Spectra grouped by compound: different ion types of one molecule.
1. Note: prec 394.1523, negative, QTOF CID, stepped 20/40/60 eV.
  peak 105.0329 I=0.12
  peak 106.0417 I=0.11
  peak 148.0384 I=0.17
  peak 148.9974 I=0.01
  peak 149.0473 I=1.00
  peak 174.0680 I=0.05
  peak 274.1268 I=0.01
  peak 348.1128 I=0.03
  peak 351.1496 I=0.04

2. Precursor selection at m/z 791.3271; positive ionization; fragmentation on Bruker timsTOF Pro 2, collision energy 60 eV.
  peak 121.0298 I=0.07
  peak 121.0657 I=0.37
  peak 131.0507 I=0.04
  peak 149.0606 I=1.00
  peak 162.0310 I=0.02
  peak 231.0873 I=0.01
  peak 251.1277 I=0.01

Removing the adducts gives 395.1596 from 394.1523 as [M-H]-, 395.1599 from 791.3271 as [2M+H]+.
FORMULA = C20H21N5O4
FRAGMENTS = from the [M-H]- precursor, 174.0680 C9H8N3O-, 149.0473 C6H5N4O-, 148.0384 C8H6NO2-, 106.0417 C5H4N3-, 105.0329 C7H5O-
SMILES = CCOc1ccccc1C(=O)N1CCCC1c1nc(-c2cc(C(N)=O)c[nH]2)no1
